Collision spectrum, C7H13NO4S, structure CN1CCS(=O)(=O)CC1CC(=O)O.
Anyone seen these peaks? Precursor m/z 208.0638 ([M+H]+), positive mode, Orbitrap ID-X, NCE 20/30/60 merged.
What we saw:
42.0337 18% (C2H4N+), 72.0441 3% (C3H6NO+), 82.0648 15% (C5H8N+), 83.0726 5% (C5H9N+), 84.0804 6% (C5H10N+), 120.0111 4% (C3H6NO2S+), 148.0424 100% (C5H10NO2S+), 208.0638 26% (C7H14NO4S+)
